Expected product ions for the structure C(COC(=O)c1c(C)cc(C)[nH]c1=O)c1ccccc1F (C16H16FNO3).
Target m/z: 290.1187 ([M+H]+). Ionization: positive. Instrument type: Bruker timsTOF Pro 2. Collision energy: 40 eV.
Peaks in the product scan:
150.056 / 1.00, 94.066 / 0.16, 103.055 / 0.14, 123.061 / 0.12, 77.039 / 0.03, 122.061 / 0.02
Collision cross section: 160.7
